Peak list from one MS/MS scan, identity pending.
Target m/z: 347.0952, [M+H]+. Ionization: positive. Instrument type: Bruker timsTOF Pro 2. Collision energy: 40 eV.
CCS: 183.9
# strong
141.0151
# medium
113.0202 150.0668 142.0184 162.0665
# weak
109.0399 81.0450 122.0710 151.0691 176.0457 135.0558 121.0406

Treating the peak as [M+H]+ leaves a neutral of 347.0952 - 1.0073 = 346.0879 Da.
Formula: C16H12F2N4O3, +0.5 ppm, RDBE 12 (one of 104 candidates at 10 ppm).
Main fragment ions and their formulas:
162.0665 C8H8N3O+, loss of C8H5F2NO2
141.0151 C7H3F2O+, loss of C9H10N4O2
113.0202 C6H3F2+, loss of C10H10N4O3
Fragments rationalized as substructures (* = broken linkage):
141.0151 *C(=O)c1cc(F)cc(F)c1
113.0202 *c1cc(F)cc(F)c1
Formula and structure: C16H12F2N4O3; Cc1noc2ncc(NC(=O)CNC(=O)c3cc(F)cc(F)c3)cc12
